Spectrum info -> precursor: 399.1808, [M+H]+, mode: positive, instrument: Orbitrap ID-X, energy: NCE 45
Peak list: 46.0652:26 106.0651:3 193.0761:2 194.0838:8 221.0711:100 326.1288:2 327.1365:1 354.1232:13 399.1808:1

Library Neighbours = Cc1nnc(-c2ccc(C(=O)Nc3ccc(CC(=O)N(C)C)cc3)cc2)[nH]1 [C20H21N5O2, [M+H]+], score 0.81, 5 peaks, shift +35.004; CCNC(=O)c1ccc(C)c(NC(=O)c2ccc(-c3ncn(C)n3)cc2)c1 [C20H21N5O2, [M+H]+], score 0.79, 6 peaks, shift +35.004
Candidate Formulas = C24H22N4O2 (-1.9 ppm), C13H27FN6O5S (-3.1 ppm), C17H28F2O8 (-4.3 ppm), C13H24F6N4O3 (-4.4 ppm); 56 CHNOPSFCl formulas within 5 ppm
Formula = C24H22N4O2
Fragments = 354.1232 C22H16N3O2+, 221.0711 C14H9N2O+, 194.0838 C13H10N2+, 46.0652 C2H8N+
Neutral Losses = C2H7N (dimethylamine or ethylamine) to 354.1232
Smiles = CN(C)C(=O)Cc1ccc(NC(=O)c2ccc(-n3cnc4ccccc43)cc2)cc1
